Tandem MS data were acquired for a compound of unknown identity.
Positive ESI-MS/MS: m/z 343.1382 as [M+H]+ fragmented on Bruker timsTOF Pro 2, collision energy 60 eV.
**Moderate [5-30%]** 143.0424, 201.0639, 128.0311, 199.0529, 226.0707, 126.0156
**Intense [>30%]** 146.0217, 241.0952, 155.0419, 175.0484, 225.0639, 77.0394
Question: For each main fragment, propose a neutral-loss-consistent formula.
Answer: 241.0952 C12H12F3N2+, 226.0707 C11H9F3N2+, 225.0639 C11H8F3N2+, 201.0639 C9H8F3N2+, 175.0484 C7H6F3N2+, 155.0419 C7H5F2N2+, 146.0217 C6H3F3N+, 128.0311 C6H4F2N+
Question: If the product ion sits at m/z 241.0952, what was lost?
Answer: C3H6N2O2
Question: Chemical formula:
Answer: C15H17F3N4O2
Question: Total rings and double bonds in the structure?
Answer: 8
Question: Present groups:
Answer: alcohol; aniline nitrogen; pyridine; piperidine; trifluoromethyl
Question: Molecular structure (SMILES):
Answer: Cc1noc(CC2(O)CCCN(c3cccc(C(F)(F)F)n3)C2)n1
Question: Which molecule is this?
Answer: 3-[(3-methyl-1,2,4-oxadiazol-5-yl)methyl]-1-[6-(trifluoromethyl)pyridin-2-yl]piperidin-3-ol
